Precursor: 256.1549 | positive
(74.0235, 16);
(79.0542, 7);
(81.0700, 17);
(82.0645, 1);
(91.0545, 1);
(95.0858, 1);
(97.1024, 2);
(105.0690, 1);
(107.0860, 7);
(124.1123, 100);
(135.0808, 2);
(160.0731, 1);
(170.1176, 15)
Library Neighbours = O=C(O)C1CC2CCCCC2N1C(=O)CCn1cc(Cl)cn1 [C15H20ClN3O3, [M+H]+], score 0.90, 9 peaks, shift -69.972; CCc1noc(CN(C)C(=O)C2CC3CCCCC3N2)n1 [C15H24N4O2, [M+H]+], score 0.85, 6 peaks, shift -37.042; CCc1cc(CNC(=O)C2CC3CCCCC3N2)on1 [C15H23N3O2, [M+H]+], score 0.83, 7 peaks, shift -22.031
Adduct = [M+H]+
Formula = C13H21NO4
Rdbe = 4
Groups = carboxylic acid, amide, methoxy, pyrrolidine
Smiles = COC(C)C(=O)N1C(C(=O)O)CC2CCCCC21
Instrument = Bruker timsTOF Pro 2
Collision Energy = 40 eV
Ccs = 154.3
